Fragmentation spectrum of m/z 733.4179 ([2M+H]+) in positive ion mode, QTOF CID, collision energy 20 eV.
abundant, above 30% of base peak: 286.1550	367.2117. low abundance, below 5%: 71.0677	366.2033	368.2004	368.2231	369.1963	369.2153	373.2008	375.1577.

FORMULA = C21H26N4O2
FRAGMENTS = 367.2117 C21H27N4O2+, 286.1550 C16H20N3O2+
SMILES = Cn1cccc1C1CCCN1C(=O)NCc1cccc(C(=O)NC2CC2)c1
